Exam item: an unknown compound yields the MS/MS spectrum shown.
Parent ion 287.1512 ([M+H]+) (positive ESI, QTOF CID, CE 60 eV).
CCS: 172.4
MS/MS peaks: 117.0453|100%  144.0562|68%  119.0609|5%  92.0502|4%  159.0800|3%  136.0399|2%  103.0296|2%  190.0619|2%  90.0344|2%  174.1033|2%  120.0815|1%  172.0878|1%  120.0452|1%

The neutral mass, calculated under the [M+H]+ assumption, is 287.1512 - 1.0073 = 286.1439 Da.
Candidates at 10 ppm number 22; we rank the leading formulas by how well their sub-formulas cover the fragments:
C15H18N4O2 +3.3 ppm, 100%
C8H15FN10O +8.7 ppm, 65%
C10H16F2N8 -9.3 ppm, 62%
C8H18N10S +0.9 ppm, 61%
C13H23N2O3P -2.5 ppm, 46%
Scoring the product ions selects C15H18N4O2 (mass error +3.3 ppm, RDBE 9).
Annotated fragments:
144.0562 C8H6N3+, loss of C7H13NO2
119.0609 C7H7N2+, loss of C8H12N2O2
117.0453 C7H5N2+, loss of C8H14N2O2
92.0502 C6H6N+, loss of C9H13N3O2
Our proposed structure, CC1CN(C(=O)c2ccnc(-c3ncc[nH]3)c2)CCCO1, matches the formula C15H18N4O2.
